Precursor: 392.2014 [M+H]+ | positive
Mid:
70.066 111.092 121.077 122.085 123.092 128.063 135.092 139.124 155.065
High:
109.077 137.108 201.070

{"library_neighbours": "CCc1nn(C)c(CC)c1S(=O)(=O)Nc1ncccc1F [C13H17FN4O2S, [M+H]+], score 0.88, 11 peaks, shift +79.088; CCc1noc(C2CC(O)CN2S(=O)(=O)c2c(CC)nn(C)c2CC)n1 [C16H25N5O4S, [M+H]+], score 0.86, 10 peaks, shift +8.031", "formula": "C20H29N3O3S", "fragments": "137.108 C8H13N2+; 123.092 C7H11N2+; 122.085 C7H10N2+; 109.077 C6H9N2+; 70.066 C4H8N+", "smiles": "CCc1nn(C)c(CC)c1S(=O)(=O)N1CCC(c2ccccc2)C(CO)C1", "instrument": "Bruker timsTOF Pro 2", "collision_energy": "60 eV", "ccs": "193.1"}
